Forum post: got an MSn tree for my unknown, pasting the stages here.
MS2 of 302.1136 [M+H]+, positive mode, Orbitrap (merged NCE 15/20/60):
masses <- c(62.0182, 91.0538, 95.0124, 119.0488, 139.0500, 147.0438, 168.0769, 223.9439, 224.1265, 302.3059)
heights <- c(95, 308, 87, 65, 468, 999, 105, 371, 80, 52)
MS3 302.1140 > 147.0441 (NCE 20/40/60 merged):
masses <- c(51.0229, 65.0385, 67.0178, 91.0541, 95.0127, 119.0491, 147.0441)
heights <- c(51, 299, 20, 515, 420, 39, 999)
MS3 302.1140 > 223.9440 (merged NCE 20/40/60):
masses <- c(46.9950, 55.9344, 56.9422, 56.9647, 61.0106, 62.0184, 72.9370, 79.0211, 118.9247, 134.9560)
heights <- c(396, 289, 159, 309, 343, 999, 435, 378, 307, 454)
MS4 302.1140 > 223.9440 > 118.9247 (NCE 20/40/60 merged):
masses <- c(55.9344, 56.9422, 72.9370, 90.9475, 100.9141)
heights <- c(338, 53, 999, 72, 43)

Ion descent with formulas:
C15H16N3O4+ -(C6H9N3O2)-> C9H7O2+
Identify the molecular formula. C15H15N3O4
Putative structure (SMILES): COc1nn(C)cc1C(=O)NCc1ccc(-c2ccco2)o1
